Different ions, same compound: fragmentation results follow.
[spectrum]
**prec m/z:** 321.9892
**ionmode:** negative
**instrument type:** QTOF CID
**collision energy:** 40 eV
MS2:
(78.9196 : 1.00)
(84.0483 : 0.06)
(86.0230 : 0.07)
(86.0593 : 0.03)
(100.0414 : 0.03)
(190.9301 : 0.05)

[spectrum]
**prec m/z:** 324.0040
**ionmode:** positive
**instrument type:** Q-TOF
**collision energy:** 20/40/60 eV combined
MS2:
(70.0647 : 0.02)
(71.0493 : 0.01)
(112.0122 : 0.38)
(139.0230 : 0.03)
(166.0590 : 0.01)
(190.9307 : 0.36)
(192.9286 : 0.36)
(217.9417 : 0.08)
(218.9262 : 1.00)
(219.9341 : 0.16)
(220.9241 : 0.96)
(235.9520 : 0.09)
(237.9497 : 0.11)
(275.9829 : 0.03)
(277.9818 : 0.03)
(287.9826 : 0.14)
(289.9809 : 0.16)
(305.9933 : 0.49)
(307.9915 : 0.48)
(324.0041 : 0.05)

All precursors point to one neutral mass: 322.9965 from 321.9892 as [M-H]-, 322.9967 from 324.0040 as [M+H]+.
FORMULA	C11H12BrF2NO3
FRAGMENTS	from the [M-H]- precursor, 190.9301 C6H2BrF2-, 86.0593 C4H8NO-, 86.0230 C3H4NO2-, 78.9196 Br-
SMILES	CC(O)C(CO)NC(=O)c1cc(F)cc(Br)c1F
